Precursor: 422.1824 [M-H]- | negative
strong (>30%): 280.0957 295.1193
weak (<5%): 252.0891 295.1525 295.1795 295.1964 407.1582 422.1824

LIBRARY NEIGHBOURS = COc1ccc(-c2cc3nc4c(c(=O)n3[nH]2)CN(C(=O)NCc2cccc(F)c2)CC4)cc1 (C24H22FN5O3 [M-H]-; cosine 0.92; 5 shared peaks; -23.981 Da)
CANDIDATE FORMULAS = C11H27F2N7O8 (+1.8 ppm), C21H28F2N3O2P (+2.3 ppm), C22H25N5O4 (-2.3 ppm), C11H26F4N9O2P (+3.2 ppm), C16H29F4NO7 (+3.9 ppm); 59 CHNOPSFCl formulas within 5 ppm
FORMULA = C22H25N5O4
RDBE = 13
SMILES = COc1ccc(-c2cc3nc4c(c(=O)n3[nH]2)CCN(C(=O)NCC2CCCO2)C4)cc1
INSTRUMENT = Orbitrap ID-X
COLLISION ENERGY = 45% (normalized)
